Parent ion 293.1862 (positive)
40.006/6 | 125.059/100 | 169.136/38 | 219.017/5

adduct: [M+H]+
formula: C16H24N2O3
fragments: 125.059 C7H9O2+
groups: lactam; methoxy; tertiary amine; piperidine; furan
smiles: COCc1ccc(CN2CCCCC2C2CNC(=O)C2)o1
name: 4-(1-{[5-(methoxymethyl)furan-2-yl]methyl}piperidin-2-yl)pyrrolidin-2-one
instrument: Bruker timsTOF Pro 2
collision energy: 20 eV
ccs: 186.1
